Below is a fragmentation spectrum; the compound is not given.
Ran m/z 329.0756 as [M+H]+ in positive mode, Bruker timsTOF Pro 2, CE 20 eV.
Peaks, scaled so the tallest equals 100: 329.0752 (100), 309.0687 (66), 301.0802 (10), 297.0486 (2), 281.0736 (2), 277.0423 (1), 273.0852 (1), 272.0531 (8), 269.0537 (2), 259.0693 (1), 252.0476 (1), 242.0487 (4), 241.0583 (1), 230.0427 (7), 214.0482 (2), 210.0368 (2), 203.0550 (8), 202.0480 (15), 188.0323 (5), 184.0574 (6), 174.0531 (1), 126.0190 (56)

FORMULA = C14H11F3N2O4
SMILES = COc1cc(C(=O)N2CCOc3c2cccc3C(F)(F)F)on1
